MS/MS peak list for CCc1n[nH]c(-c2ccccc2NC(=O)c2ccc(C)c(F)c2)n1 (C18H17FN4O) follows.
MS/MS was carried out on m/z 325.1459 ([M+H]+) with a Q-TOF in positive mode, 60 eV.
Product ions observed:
(83.030,21), (89.039,2) C7H5+, (109.045,100) C7H6F+, (137.042,26) C8H6FO+, (237.084,3)
CCS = 178.1
